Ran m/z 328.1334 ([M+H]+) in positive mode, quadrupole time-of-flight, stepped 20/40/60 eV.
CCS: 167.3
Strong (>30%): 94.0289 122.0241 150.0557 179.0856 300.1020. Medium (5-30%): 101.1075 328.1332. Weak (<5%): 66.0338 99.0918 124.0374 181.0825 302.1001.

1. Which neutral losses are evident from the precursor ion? C2H4 (ethylene) to 300.1020
2. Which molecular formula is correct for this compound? C14H21N3O4S
3. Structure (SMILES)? CCOc1ncccc1C(=O)N1CCCN(S(C)(=O)=O)CC1
